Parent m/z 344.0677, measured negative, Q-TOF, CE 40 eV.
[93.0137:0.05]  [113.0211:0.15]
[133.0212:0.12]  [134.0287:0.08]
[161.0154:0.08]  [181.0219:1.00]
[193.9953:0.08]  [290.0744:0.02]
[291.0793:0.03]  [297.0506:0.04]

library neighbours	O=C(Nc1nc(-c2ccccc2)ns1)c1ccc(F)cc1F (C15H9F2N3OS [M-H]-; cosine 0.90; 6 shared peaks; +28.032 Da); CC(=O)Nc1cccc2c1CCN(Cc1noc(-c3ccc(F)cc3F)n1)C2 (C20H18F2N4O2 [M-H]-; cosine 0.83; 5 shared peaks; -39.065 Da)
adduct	[M-H]-
formula	C17H13F2N3OS
fragments	297.0506 C16H10FN2OS-; 113.0211 C6H3F2-; 93.0137 C6H2F-
groups	amide; benzene ring; aryl fluoride
smiles	Cc1ccc(-c2nnc(NC(=O)c3ccc(F)cc3F)s2)c(C)c1
